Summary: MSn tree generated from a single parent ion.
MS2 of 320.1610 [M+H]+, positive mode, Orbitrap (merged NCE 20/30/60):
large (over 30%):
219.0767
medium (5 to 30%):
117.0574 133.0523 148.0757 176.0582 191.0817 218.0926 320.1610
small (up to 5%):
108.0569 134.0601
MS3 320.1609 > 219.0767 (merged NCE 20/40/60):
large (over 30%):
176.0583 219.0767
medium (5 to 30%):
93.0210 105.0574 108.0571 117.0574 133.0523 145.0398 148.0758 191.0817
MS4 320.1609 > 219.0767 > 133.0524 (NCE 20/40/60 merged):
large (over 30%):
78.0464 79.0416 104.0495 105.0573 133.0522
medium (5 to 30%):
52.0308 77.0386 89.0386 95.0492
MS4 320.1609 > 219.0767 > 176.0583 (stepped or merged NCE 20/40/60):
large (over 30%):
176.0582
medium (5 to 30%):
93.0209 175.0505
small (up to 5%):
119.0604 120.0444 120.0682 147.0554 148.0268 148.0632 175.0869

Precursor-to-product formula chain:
C16H22N3O4+ -(C5H11NO)-> C11H11N2O3+ -(C3H4NO2)-> C8H7NO+
C16H22N3O4+ -(C5H11NO)-> C11H11N2O3+ -(C2H3O)-> C9H8N2O2+
{"formula": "C16H21N3O4", "smiles": "COc1ccc(C(=O)NC2(C)CCOC2)cc1N1CCNC1=O"}
